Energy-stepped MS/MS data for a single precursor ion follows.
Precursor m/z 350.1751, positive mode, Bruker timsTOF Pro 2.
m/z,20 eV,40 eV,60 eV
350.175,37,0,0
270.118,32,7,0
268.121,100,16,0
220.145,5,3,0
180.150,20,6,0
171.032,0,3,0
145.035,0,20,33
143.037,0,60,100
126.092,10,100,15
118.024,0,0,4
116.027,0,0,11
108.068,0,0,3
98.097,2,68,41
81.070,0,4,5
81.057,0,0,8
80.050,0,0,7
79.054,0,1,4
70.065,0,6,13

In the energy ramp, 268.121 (C13H19ClN3O+) starts as the base peak and 143.037 (C6H8ClN2+) ends as it.
- Adduct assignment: [M+H]+
- Identify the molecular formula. C17H24ClN5O
- What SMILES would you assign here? Cc1cnn(CC2CCCCN2C(=O)Cn2nc(C)c(Cl)c2C)c1
